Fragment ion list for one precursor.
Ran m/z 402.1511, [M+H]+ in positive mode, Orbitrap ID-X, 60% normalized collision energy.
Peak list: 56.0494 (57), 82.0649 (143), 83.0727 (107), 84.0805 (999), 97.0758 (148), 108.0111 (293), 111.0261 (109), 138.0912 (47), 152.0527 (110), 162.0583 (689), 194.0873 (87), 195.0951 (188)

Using [M+H]+, the arithmetic 402.1511 - 1.0073 gives 401.1438 Da for M.
Of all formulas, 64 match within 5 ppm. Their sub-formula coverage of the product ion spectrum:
C17H27N3O4S2 -1.2 ppm, 100%
C11H28N7O3PS2 +1.4 ppm, 100%
C14H25F2N3O6S +1.5 ppm, 100%
Rather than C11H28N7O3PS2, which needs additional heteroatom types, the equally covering C17H27N3O4S2 is selected (-1.2 ppm, RDBE 6).
Fragment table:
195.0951 C10H15N2S+, loss of C7H13NO4S
162.0583 C6H12NO2S+, loss of C11H16N2O2S
152.0527 C8H10NS+, loss of C9H18N2O4S
108.0111 C2H6NO2S+, loss of C15H22N2O2S
97.0758 C5H9N2+, loss of C12H19NO4S2
84.0805 C5H10N+, loss of C12H18N2O4S2; tetrahydropyridinium (piperidine type)
82.0649 C5H8N+, loss of C12H20N2O4S2
Substructure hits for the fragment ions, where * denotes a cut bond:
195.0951 *C(CN1CCN(*)CC1)c1cccs1
162.0583 *C1CCN(S(C)(=O)=O)CC1
97.0758 *CN1CCN(*)CC1
84.0805 *C1CCN(*)CC1
Correct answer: CS(=O)(=O)N1CCC(C(=O)N2CCN(CC(O)c3cccs3)CC2)CC1 with formula C17H27N3O4S2
Alternative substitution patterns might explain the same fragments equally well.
